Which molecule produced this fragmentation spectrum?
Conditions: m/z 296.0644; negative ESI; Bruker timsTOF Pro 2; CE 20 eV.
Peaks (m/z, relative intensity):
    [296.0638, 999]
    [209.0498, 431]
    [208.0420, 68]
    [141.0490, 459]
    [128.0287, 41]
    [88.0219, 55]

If [M-H]- is correct, the neutral compound is 296.0644 + 1.0073 = 297.0717 Da.
formula_candidates=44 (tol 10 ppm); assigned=C11H15N5OS2; error=-0.4 ppm; rdbe=7
Fragment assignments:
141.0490 C6H9N2S-, loss of C5H5N3OS
128.0287 C4H6N3S-, loss of C7H8N2OS
Identity: 3-(5-ethyl-1,3,4-thiadiazol-2-yl)-1-methyl-1-[(4-methyl-1,3-thiazol-5-yl)methyl]urea, C11H15N5OS2, structure CCc1nnc(NC(=O)N(C)Cc2scnc2C)s1.
